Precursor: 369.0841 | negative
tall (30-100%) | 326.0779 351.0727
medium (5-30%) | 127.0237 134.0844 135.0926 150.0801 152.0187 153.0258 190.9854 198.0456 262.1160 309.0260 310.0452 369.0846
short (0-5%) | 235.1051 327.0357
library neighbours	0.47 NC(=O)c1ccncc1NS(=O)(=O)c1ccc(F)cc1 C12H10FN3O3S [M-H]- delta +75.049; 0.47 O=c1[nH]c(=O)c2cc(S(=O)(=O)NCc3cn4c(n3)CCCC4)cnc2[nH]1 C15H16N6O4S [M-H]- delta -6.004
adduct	[M-H]-
formula	C15H16F2N4O3S
fragments	351.0727 C15H13F2N4O2S-, 326.0779 C14H14F2N3O2S-, 310.0452 C13H10F2N3O2S-, 309.0260 C12H7F2N4O2S-, 135.0926 C8H11N2-
smiles	CC1CCCc2nc(S(=O)(=O)Nc3cc(F)c(F)cc3C(N)=O)cn21
instrument	Bruker timsTOF Pro 2
collision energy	40 eV
ccs	190.7
